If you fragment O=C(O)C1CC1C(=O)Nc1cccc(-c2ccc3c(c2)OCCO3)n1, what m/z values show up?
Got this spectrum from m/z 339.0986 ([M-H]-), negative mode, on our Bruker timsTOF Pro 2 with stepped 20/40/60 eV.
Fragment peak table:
# over 30%
295.110 [C17H15N2O3-],339.099 [C18H15N2O5-],239.083 [C14H11N2O2-],267.080 [C15H11N2O3-]
# 5 to 30%
227.083 [C13H11N2O2-],199.051 [C11H7N2O2-],171.056 [C10H7N2O-],198.044 [C11H6N2O2-]
# up to 5%
266.070 [C15H10N2O3-],265.099 [C16H13N2O2-],211.088 [C13H11N2O-],197.072 [C12H9N2O-]
